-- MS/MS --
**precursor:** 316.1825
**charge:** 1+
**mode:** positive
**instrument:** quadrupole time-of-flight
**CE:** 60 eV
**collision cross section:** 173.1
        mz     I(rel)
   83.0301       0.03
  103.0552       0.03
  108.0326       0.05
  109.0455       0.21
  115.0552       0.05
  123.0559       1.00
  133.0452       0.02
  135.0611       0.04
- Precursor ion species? [M+H]+
- Predicted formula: C18H22FN3O
- Candidate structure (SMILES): CCc1cc(C(=O)N2CCCC2(C)Cc2cccc(F)c2)[nH]n1
- Compound: 3-ethyl-5-{2-[(3-fluorophenyl)methyl]-2-methylpyrrolidine-1-carbonyl}-1H-pyrazole
